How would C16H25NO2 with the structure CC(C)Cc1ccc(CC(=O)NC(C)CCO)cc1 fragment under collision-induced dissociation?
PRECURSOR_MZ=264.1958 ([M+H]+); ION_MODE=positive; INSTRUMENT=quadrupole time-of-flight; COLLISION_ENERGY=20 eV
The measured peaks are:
72.0816=2.8 <C4H10N+>, 90.0924=78.5 <C4H12NO+>, 91.0553=3.1 <C7H7+>, 105.0711=5.6 <C8H9+>, 147.1175=100.0 <C11H15+>, 192.1391=14.8 <C12H18NO+>, 193.1231=3.8, 205.1232=3.3 <C13H17O2+>, 246.1858=56.0 <C16H24NO+>, 247.1697=12.5 <C16H23O2+>, 264.1965=71.8 <C16H26NO2+>
